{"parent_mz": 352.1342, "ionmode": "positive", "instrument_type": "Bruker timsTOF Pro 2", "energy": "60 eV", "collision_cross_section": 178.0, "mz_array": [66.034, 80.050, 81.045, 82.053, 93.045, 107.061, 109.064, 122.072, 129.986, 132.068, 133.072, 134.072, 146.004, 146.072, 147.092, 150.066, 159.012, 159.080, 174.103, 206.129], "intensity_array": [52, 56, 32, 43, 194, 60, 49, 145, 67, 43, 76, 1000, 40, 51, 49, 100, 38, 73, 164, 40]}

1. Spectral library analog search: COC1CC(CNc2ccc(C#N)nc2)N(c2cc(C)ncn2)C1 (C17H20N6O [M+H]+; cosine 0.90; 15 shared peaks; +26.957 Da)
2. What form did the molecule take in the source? [M+H]+
3. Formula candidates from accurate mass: C15H26ClNO4S (-0.5 ppm), C16H19ClFN5O (+2.0 ppm), C16H21F4NOS (-3.1 ppm), C14H23F2N3OS2 (+5.3 ppm), C9H15F6N7O (+7.7 ppm); 73 CHNOPSFCl formulas within 10 ppm
4. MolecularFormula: C16H19ClFN5O
5. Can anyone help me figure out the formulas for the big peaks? 174.103 C10H12N3+, 150.066 C7H8N3O+, 134.072 C7H8N3+, 129.986 C5H2ClFN+, 107.061 C6H7N2+, 93.045 C5H5N2+, 80.050 C5H6N+, 66.034 C4H4N+
6. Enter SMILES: COC1CC(CNc2ncc(Cl)cc2F)N(c2cc(C)ncn2)C1
